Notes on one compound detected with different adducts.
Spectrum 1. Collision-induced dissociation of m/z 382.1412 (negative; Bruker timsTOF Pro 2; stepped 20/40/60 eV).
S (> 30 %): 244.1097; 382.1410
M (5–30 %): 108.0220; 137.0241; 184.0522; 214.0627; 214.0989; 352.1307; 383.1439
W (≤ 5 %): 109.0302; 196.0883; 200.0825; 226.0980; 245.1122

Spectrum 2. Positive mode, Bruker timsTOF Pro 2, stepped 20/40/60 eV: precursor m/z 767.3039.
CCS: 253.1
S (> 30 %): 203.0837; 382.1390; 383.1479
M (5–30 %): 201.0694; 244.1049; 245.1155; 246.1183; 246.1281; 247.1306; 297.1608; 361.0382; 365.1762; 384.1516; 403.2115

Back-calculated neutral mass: 383.1485 from 382.1412 as [M-H]-, 383.1483 from 767.3039 as [2M+H]+.
1. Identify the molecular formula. C20H21N3O5
2. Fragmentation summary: from the [M-H]- precursor, 352.1307 C19H18N3O4-, 244.1097 C13H14N3O2-, 214.0627 C11H8N3O2-, 184.0522 C10H6N3O-, 137.0241 C7H5O3-
3. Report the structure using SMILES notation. CC1C(=O)Nc2cc(C(=O)NCCOc3ccc4c(c3)OCO4)ccc2N1C
